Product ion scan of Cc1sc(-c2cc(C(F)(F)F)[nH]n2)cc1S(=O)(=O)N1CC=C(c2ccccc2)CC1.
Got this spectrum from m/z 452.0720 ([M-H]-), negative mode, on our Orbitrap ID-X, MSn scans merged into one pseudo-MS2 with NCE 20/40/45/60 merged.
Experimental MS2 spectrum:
over 30%:
231.0207 [C9H6F3N2S-]	247.0157	198.0409
5 to 30%:
245.0001	230.0129	159.0175	452.0723 [C20H17F3N3O2S2-]	231.9922	197.0331	111.0054	163.0008	149.0208	161.0179 [C8H5N2S-]	193.0052	213.0280
up to 5%:
135.0023	135.0176 [C4H2F3N2-]	183.0085	162.0257 [C8H6N2S-]	150.0286
